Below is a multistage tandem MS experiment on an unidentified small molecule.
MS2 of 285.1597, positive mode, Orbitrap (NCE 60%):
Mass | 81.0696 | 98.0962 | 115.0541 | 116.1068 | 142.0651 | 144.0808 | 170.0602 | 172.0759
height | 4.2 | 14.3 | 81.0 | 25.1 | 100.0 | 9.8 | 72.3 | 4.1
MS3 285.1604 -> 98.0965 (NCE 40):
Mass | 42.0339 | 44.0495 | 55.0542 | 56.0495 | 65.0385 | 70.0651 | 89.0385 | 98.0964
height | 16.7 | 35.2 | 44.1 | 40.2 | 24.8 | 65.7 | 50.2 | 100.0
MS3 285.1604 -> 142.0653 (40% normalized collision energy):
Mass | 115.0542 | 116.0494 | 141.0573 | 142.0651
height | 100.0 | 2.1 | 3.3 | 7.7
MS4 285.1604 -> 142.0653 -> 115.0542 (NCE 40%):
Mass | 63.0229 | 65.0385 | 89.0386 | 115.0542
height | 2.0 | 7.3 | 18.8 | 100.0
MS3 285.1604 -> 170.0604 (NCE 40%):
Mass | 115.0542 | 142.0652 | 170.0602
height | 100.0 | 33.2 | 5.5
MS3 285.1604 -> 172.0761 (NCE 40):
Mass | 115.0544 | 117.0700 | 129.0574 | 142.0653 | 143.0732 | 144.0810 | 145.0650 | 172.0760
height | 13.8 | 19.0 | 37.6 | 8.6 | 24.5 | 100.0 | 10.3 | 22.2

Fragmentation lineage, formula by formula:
C17H21N2O2+ -(C11H9NO2)-> C6H12N+
C17H21N2O2+ -(C7H13NO2)-> C10H8N+ -(CHN)-> C9H7+
C17H21N2O2+ -(C6H13NO)-> C11H8NO+
C17H21N2O2+ -(C6H11NO)-> C11H10NO+
What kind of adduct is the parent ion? [M+H]+. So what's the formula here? C17H20N2O2. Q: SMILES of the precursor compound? Cc1c(C(=O)N2CCCCC2CO)cnc2ccccc12.
